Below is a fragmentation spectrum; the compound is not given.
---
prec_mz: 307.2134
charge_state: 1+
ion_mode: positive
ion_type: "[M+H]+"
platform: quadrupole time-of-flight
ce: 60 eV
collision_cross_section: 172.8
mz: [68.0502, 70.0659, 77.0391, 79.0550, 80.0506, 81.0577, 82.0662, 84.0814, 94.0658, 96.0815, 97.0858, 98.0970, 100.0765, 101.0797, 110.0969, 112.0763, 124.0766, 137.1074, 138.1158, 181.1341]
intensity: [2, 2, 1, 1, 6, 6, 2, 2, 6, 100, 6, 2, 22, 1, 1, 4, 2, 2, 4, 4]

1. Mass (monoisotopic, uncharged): 306.2056
2. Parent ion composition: C16H27N4O2+
3. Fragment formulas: 100.0765 C5H10NO+; 96.0815 C6H10N+; 80.0506 C5H6N+
4. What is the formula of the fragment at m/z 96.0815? C6H10N+
5. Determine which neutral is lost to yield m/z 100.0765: C11H17N3O
6. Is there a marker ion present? 100.0765 = methylene-morpholinium, 84.0814 = tetrahydropyridinium (piperidine type)
7. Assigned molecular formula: C16H26N4O2
8. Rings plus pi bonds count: 6
9. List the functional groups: amide; tertiary amine; piperidine; morpholine; pyrazole
10. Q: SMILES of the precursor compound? Cc1cc(C)n(C2CCCN(CC(=O)N3CCOCC3)C2)n1
